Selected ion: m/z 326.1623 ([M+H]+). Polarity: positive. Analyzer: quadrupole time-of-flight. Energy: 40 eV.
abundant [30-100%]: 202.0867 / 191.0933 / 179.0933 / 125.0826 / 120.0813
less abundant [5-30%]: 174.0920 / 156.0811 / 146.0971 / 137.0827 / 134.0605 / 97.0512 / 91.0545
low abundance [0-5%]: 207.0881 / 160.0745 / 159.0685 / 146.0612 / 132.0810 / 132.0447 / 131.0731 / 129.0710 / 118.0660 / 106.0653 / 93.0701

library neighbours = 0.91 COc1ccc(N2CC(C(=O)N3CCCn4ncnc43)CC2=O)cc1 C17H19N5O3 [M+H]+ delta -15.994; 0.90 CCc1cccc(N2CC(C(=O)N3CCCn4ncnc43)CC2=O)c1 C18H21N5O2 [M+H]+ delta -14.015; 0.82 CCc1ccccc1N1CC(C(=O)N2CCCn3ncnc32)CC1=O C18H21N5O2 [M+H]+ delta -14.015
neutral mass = 325.1539
formula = C17H19N5O2
precursor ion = C17H20N5O2+
smiles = Cc1cccc(N2CC(C(=O)N3CCCn4ncnc43)CC2=O)c1
name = 1-(3-methylphenyl)-4-{4H,5H,6H,7H-[1,2,4]triazolo[1,5-a]pyrimidine-4-carbonyl}pyrrolidin-2-one
